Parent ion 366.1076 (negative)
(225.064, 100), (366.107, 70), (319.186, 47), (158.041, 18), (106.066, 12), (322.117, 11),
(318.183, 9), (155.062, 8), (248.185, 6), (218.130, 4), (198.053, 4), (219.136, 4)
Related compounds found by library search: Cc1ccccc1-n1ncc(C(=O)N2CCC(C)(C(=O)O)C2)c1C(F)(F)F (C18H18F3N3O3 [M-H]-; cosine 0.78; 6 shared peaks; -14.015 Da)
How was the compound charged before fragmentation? [M-H]-
Formulas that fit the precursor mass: C18H20F2NO3P (0.0 ppm), C12H19F6N3OS (-1.2 ppm), C17H16F3N3O3 (+1.4 ppm), C11H17F3N7O2P (+4.2 ppm), C20H15F2N3O2 (+4.5 ppm); 107 CHNOPSFCl formulas within 10 ppm
Which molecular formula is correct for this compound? C17H16F3N3O3
Write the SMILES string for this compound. Cc1ccccc1-n1ncc(C(=O)N2CCC(C(=O)O)C2)c1C(F)(F)F
Can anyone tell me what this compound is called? 1-[1-(2-methylphenyl)-5-(trifluoromethyl)-1H-pyrazole-4-carbonyl]pyrrolidine-3-carboxylic acid
Instrument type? Bruker timsTOF Pro 2
Collision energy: stepped 20/40/60 eV
Collision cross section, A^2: 192.8
